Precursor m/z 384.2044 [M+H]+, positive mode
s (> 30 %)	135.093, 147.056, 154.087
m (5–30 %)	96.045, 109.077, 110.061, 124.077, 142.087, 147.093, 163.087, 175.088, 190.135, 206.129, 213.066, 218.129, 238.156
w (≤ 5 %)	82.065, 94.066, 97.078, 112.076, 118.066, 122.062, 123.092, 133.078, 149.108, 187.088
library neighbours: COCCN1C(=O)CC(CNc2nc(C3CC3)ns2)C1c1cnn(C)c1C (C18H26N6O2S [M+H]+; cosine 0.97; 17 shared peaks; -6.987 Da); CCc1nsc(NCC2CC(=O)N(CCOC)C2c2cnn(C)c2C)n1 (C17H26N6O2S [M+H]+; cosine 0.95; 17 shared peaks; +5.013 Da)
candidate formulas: C20H25N5O3 (+3.6 ppm), C12H26F5N5O3 (+4.0 ppm), C19H29NO7 (+7.1 ppm), C14H30ClN5O5 (+9.3 ppm); 55 CHNOPSFCl formulas within 10 ppm
formula: C20H25N5O3
precursor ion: C20H26N5O3+
fragments: 238.156 C12H20N3O2+, 154.087 C8H12NO2+, 147.056 C8H7N2O+, 142.087 C7H12NO2+, 135.093 C8H11N2+
groups: lactam, methoxy, benzene ring, pyrazole
smiles: COCCN1C(=O)CC(CNc2nc3ccccc3o2)C1c1cnn(C)c1C
instrument: Bruker timsTOF Pro 2
collision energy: 40 eV
ccs: 192.5
